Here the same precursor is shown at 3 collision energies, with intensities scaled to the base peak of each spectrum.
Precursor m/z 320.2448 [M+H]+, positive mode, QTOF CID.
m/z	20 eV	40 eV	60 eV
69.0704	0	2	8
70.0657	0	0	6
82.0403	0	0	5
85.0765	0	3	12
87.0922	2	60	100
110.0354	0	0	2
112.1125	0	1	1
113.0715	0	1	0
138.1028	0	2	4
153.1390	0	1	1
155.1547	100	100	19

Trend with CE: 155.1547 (C9H19N2+) dominant early, 87.0922 (C4H11N2+) dominant late.
Fragments	155.1547 C9H19N2+, 87.0922 C4H11N2+, 85.0765 C4H9N2+
Formula	C17H29N5O
Smiles	CC(C)Cn1cc(NC(=O)N2CCN(C3CCCC3)CC2)cn1
